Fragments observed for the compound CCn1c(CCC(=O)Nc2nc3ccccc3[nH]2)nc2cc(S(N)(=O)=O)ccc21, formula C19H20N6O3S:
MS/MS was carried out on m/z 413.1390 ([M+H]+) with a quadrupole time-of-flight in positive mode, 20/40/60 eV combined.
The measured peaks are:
134.0715 (7, C7H8N3+), 144.0685 (3, C9H8N2+), 158.0842 (6, C10H10N2+), 200.0951 (3), 210.0335 (5, C8H8N3O2S+), 224.0489 (5, C9H10N3O2S+), 238.0650 (20), 252.0434 (4, C10H10N3O3S+), 252.0806 (4), 280.0754 (100, C12H14N3O3S+), 282.0731 (7), 413.1391 (7, C19H21N6O3S+)
CCS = 205.2
